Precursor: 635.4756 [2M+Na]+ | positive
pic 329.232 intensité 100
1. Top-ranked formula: C17H30N4O
2. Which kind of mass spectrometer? Bruker timsTOF Pro 2
3. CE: 40 eV
4. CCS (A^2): 256.2
